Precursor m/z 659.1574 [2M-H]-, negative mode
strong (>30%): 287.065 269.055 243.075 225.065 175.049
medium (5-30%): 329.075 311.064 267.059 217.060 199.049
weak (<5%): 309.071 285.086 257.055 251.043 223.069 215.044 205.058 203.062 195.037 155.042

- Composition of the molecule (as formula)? C14H13F3N2O4
- Report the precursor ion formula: C28H25F6N4O8-
- What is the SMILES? CC(=O)Nc1ccc(C(F)(F)F)cc1NC(=O)C1CC1C(=O)O
- What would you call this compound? rac-(1R,2R)-2-{[2-acetamido-5-(trifluoromethyl)phenyl]carbamoyl}cyclopropane-1-carboxylic acid
- MS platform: Bruker timsTOF Pro 2
- CE: 60 eV
- Collision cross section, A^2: 240.0
